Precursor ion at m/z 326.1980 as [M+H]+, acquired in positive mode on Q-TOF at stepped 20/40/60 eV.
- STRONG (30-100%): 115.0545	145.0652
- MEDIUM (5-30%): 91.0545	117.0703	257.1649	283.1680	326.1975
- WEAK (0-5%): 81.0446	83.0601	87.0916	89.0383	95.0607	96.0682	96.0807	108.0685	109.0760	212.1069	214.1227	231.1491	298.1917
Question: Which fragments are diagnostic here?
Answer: 91.0545 = benzyl/tropylium
Question: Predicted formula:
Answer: C18H23N5O
Question: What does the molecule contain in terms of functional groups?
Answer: amide; tertiary amine; benzene ring; pyrrolidine
Question: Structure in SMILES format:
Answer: CN(C)C1CN(C(=O)c2cccc(C3CC3)c2)CC1n1ccnn1
